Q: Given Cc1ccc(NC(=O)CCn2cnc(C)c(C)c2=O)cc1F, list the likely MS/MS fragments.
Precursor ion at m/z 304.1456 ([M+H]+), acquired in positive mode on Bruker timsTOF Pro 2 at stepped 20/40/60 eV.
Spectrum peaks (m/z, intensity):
304.1465: 999 C16H19FN3O2+, 125.0718: 911, 124.0565: 854 C7H7FN+, 180.0831: 422 C10H11FNO+, 179.0824: 355 C9H11N2O2+, 152.0515: 280 C8H7FNO+, 97.0454: 201 C6H6F+, 109.0455: 137 C7H6F+, 98.0609: 100, 77.0390: 75 C6H5+, 152.0881: 71 C9H11FN+, 138.0713: 46 C8H9FN+, 137.0642: 43 C8H8FN+, 83.0295: 40, 111.0485: 34 C6H6FN+, 107.0613: 26, 136.0568: 23 C8H7FN+, 95.0298: 22 C6H4F+, 162.0725: 21 C10H9FN+
